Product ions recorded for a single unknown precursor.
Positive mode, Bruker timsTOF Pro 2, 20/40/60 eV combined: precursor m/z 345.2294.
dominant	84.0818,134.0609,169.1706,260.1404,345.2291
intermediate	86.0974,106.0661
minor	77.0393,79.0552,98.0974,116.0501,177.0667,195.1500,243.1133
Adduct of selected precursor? [M+H]+
Chemical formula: C19H28N4O2
Structure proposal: C(NC(=O)N1CCCC1CN1CCCCC1)c1cccc(C(N)=O)c1
